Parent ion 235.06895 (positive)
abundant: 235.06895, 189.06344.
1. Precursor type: [M+H]+
2. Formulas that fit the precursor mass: C9H9F3N2O2 (+0.3 ppm), C10H13F2O2P (-1.9 ppm), C7H14N4OS2 (+3.3 ppm), C6H10F4N2O3 (-4.6 ppm); 8 CHNOPSFCl formulas within 5 ppm
3. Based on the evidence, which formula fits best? C9H9F3N2O2
4. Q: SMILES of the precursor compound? FC(F)(F)c1cn2c(n1)C(C(=O)O)CCC2
5. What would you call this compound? 2-(trifluoromethyl)-5H,6H,7H,8H-imidazo[1,2-a]pyridine-8-carboxylic acid
6. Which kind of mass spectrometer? Orbitrap ID-X
7. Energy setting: 20% (normalized)
